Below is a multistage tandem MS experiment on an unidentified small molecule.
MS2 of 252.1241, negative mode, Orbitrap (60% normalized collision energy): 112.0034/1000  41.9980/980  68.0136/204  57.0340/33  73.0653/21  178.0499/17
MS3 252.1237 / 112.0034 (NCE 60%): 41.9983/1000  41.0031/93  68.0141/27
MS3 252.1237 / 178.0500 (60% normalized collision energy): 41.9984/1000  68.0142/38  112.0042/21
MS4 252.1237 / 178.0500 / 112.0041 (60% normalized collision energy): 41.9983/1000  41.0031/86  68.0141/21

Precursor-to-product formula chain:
C13H18NO4-, minus C9H16O gives C4H2NO3-
C13H18NO4-, minus C4H10O gives C9H8NO3-, minus C5H6 gives C4H2NO3-
Precursor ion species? [M-H]-
Formula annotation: C13H19NO4
Putative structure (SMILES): CC(C)(C)OC(=O)NC1C2C=CC(C2)C1C(=O)O
